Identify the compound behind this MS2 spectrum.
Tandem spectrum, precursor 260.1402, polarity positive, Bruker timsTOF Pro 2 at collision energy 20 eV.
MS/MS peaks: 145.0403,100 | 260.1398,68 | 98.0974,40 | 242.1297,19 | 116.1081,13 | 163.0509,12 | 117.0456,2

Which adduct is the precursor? [M+H]+. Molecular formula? C14H17N3O2. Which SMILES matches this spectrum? CC1CCN(C(=O)c2cc3cccnc3[nH]2)C1CO.
